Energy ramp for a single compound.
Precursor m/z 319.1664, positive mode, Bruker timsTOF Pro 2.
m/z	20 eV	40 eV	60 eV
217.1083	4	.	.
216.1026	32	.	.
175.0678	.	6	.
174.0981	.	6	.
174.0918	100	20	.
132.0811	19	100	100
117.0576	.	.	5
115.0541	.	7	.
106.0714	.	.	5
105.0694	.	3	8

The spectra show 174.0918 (C11H12NO+) as the strongest signal at low energy, with 132.0811 (C9H10N+) taking its place at high energy.
State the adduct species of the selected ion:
[M+H]+
Proposed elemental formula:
C17H22N2O4
Give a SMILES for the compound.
CCC(NC(=O)CC1c2ccccc2CCN1C(C)=O)C(=O)O
